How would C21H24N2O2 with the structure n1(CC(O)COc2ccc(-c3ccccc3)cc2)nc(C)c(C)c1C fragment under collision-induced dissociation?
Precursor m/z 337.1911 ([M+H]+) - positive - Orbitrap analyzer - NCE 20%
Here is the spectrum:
167.118	17	C9H15N2O+
337.191	100	C21H25N2O2+
